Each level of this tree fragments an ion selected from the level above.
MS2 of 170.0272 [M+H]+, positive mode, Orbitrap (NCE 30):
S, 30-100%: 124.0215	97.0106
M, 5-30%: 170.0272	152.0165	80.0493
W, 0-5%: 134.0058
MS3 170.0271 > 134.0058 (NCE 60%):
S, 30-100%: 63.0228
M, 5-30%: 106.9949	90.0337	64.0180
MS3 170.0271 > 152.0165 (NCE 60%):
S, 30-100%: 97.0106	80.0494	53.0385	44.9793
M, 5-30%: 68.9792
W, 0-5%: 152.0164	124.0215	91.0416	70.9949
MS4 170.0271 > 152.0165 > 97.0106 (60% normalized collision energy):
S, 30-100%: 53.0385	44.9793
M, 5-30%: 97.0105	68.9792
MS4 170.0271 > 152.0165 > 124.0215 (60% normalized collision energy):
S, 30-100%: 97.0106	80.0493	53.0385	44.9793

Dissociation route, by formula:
C7H8NO2S+ -(H4O2)-> C7H4NS+
C7H8NO2S+ -(H2O)-> C7H6NOS+ -(C2HNO)-> C5H5S+
C7H8NO2S+ -(H2O)-> C7H6NOS+ -(CO)-> C6H6NS+
- what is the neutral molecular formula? C7H7NO2S
- Proposed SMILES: O=C(O)c1ncsc1C1CC1
- Molecule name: 5-cyclopropyl-1,3-thiazole-4-carboxylic acid
